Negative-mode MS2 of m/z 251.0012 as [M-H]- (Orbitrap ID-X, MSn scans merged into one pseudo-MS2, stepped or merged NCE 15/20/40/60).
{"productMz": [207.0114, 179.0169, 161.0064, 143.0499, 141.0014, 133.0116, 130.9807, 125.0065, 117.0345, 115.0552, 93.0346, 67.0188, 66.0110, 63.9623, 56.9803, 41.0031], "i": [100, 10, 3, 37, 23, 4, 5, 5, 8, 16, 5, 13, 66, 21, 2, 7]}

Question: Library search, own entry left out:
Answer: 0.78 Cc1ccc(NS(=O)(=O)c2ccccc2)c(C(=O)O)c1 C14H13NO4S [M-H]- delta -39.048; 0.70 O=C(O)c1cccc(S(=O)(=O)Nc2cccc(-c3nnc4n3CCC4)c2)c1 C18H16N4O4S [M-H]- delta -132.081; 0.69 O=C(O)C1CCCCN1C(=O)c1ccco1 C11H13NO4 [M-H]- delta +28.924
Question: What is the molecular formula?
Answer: C11H8O5S
Question: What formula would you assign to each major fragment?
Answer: 207.0114 C10H7O3S-; 141.0014 C6H5O2S-; 67.0188 C4H3O-; 66.0110 C4H2O-; 63.9623 O2S-
Question: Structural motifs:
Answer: carboxylic acid; sulfone; benzene ring; furan
Question: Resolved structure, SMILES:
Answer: c1(S(=O)(=O)c2occc2C(=O)O)ccccc1
Question: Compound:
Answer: 2-(benzenesulfonyl)furan-3-carboxylic acid
